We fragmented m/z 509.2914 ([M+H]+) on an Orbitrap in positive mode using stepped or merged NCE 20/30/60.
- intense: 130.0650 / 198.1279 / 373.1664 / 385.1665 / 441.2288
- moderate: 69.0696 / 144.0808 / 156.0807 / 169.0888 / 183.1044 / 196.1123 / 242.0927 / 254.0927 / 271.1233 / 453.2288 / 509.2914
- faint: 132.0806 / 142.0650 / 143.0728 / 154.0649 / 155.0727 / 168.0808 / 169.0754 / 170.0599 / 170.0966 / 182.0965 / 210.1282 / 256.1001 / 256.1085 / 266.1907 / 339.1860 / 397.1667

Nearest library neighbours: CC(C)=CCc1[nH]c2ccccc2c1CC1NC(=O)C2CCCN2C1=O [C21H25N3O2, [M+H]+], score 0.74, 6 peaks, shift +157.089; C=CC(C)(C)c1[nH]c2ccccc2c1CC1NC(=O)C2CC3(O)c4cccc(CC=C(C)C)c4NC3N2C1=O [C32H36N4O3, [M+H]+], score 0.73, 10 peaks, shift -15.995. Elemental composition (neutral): C32H36N4O2. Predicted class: Pyrroloindoles. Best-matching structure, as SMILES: C=CC(C)(C)C12CC3C(=O)N4C(CC5(C(C)(C)C=C)c6ccccc6NC45)C(=O)N3C1Nc1ccccc12. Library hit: Amauromine.
